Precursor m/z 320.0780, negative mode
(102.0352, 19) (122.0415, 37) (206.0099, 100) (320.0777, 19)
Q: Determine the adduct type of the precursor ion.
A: [M-H]-
Q: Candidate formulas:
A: C13H17F2NO4S (+2.0 ppm), C13H20FNO3S2 (-4.9 ppm), C13H12FN5O4 (-6.4 ppm), C11H11N7O5 (+9.7 ppm); 64 CHNOPSFCl formulas within 10 ppm
Q: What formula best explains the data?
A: C13H17F2NO4S
Q: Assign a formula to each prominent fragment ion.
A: 206.0099 C7H6F2NO2S-
Q: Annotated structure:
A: CCC(C)(CNS(=O)(=O)c1ccc(C(F)F)cc1)C(=O)O
Q: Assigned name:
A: 2-{[4-(difluoromethyl)benzenesulfonamido]methyl}-2-methylbutanoic acid
Q: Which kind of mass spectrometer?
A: Bruker timsTOF Pro 2
Q: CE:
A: 20/40/60 eV combined
Q: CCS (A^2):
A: 169.9
